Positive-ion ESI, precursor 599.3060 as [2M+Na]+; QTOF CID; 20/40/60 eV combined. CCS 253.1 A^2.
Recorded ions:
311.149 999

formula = C15H20N4O2
precursor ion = C30H40N8NaO4+
rdbe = 8
